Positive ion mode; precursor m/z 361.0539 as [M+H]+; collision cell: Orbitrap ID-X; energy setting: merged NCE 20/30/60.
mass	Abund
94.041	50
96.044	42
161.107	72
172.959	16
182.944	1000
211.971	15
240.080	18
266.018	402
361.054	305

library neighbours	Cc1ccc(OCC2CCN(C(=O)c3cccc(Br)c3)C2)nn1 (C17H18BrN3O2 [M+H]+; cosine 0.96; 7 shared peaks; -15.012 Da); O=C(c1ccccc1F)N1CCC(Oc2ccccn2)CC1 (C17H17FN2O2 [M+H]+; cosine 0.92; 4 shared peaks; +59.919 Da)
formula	C17H17BrN2O2
fragments	266.018 C12H13BrNO+; 182.944 C7H4BrO+; 161.107 C10H13N2+; 96.044 C5H6NO+; 94.041 C6H6O+
smiles	O=C(c1ccccc1Br)N1CCC(COc2ccccn2)C1
